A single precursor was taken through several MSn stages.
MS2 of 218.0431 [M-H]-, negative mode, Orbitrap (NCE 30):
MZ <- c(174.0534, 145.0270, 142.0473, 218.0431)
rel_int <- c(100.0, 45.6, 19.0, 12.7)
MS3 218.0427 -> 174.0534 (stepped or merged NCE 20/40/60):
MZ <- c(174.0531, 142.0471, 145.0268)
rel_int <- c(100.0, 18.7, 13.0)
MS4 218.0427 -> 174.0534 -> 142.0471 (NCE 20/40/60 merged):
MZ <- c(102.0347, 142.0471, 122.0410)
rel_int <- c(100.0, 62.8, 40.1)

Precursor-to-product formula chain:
C9H7F3NO2- -(CO2)-> C8H7F3N- -(CHF)-> C7H6F2N-
- Elemental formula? C9H8F3NO2
- Best-matching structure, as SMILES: O=C(O)CNc1cccc(C(F)(F)F)c1
